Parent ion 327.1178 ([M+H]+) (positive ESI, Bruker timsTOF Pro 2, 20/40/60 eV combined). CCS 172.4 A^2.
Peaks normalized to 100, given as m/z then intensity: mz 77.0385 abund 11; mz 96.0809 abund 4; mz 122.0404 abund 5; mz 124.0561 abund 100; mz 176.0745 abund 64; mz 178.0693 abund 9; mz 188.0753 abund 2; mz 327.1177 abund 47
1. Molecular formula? C15H19FN2O3S
2. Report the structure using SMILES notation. C1(N2CCCS(=O)(=O)CC2)CCN(c2ccccc2F)C1=O
